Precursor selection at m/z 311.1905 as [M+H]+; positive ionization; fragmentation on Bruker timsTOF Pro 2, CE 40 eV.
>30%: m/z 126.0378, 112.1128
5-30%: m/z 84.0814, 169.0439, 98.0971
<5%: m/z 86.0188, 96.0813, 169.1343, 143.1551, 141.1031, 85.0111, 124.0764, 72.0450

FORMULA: C15H26N4OS
SMILES: Cc1nc(CNC(=O)N(C)CC2(N(C)C)CCC2)sc1C
NAME: 1-[(4,5-dimethyl-1,3-thiazol-2-yl)methyl]-3-{[1-(dimethylamino)cyclobutyl]methyl}-3-methylurea
